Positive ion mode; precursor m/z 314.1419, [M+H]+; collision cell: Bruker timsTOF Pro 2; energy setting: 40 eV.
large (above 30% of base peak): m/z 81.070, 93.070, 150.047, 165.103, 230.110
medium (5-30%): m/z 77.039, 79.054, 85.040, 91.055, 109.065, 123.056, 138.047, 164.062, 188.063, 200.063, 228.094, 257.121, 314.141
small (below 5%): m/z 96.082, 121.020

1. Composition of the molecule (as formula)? C16H16FN5O
2. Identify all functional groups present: aniline nitrogen; nitrile; pyridine; pyrrolidine; aryl fluoride
3. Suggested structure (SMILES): Cc1noc(C23CCCC2CN(c2ncc(C#N)cc2F)C3)n1
